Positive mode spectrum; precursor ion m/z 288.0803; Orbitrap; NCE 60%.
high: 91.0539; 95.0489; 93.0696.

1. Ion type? [M+H]+
2. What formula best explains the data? C14H13N3O2S
3. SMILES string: Cc1nsc2ncn(Cc3ccc(CO)cc3)c(=O)c12
